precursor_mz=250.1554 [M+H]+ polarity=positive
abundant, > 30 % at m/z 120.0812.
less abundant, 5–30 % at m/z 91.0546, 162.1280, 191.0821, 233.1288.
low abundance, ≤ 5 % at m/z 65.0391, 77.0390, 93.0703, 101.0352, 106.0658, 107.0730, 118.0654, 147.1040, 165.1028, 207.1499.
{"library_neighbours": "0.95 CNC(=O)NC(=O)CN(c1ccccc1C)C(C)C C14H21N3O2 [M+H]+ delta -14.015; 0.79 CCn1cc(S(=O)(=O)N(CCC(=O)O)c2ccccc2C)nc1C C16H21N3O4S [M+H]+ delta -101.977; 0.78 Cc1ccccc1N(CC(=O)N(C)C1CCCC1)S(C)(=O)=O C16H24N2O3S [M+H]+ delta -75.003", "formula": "C13H19N3O2", "fragments": "233.1288 C13H17N2O2+; 191.0821 C10H11N2O2+; 165.1028 C9H13N2O+; 162.1280 C11H16N+; 120.0812 C8H10N+; 93.0703 C7H9+; 91.0546 C7H7+", "neutral_losses": "H3N (ammonia) to 233.1288", "diagnostic_ions": "77.0390 = phenyl", "smiles": "Cc1ccccc1N(CC(=O)NC(N)=O)C(C)C", "instrument": "Bruker timsTOF Pro 2", "collision_energy": "stepped 20/40/60 eV", "ccs": "157.9"}
